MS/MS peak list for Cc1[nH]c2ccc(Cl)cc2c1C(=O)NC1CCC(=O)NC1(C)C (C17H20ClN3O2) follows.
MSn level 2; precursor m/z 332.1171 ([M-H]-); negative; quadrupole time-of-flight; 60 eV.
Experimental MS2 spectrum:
Strong (> 30 %): 164.027 [C9H7ClN-]
Medium (5–30 %): 128.051 [C9H6N-], 189.022 [C10H6ClN2-]
Weak (≤ 5 %): 153.047 [C10H5N2-]
Ion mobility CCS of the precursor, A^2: 181.3
